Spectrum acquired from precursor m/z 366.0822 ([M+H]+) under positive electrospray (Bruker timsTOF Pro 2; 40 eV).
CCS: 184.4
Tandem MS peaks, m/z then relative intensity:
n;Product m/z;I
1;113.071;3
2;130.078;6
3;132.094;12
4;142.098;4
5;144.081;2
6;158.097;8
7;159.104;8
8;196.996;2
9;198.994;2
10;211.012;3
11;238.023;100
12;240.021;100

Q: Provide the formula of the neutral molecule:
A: C16H20BrN3O2
Q: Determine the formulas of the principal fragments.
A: 238.023 C11H13BrN+, 159.104 C11H13N+, 132.094 C10H12+
Q: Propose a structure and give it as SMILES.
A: Brc1cc(C)c2c(c1)CCN(CC(=O)N1CCNC(=O)C1)C2
